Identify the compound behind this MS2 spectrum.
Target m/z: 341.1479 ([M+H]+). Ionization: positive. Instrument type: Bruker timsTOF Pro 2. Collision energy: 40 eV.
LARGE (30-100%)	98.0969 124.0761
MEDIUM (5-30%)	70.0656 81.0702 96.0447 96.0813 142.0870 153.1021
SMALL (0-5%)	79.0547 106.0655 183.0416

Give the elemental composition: C17H19F3N2O2
In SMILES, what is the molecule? c1(C#CCNC(=O)N2CCCC(C)(O)C2)cccc(C(F)(F)F)c1
